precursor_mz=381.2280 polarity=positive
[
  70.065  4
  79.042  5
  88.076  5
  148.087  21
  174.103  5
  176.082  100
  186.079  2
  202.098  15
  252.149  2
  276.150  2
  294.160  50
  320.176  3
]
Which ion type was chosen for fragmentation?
[M+H]+
Formula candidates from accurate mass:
C22H28N4O2 (-1.3 ppm), C19H34F2O3S (+2.8 ppm), C15H28N10S (-3.1 ppm); 22 CHNOPSFCl formulas within 5 ppm
Write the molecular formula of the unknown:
C22H28N4O2
Fragment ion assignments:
294.160 C18H20N3O+; 176.082 C9H10N3O+; 148.087 C8H10N3+
Chemotaxonomic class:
Piperazines
Inferred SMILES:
c1ccc(C2CC(=O)c3c(C)nc(N4CCN(CCO)CC4)nc3C2)cc1C
Instrument:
Orbitrap ID-X
CE:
NCE 60
